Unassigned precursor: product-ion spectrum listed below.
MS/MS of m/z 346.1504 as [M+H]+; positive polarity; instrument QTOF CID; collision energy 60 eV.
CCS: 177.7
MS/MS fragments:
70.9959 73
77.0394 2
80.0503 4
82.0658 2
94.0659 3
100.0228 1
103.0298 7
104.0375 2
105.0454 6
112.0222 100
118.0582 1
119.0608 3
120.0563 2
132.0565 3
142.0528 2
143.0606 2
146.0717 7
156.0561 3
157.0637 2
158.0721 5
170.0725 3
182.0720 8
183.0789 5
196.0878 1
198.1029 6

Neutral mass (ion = [M+H]+): 346.1504 - 1.0073 = 345.1431 Da.
Tolerance 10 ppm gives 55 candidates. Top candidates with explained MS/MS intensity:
C14H21F2N5OS -1.1 ppm, 95%
C11H19F4N5O3 +2.1 ppm, 86%
C17H20FN5S +2.3 ppm, 100%
C16H25ClFN3S -3.0 ppm, 87%
C14H18F3N5O2 +5.4 ppm, 95%
C17H20FN5S is favoured by the fragmentation data (+2.3 ppm; RDBE 10).
Fragments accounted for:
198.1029 C12H12N3+, loss of C5H9FN2S
182.0720 C11H8N3+, loss of C6H13FN2S
158.0721 C9H8N3+, loss of C8H13FN2S
146.0717 C8H8N3+, loss of C9H13FN2S
112.0222 C5H6NS+, loss of C12H15FN4
105.0454 C6H5N2+, loss of C11H16FN3S
103.0298 C6H3N2+, loss of C11H18FN3S
With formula C17H20FN5S, the structure that explains the spectrum is Cc1nc(CN2CC(F)CC2CN(C)c2ccc(C#N)cn2)cs1.
Because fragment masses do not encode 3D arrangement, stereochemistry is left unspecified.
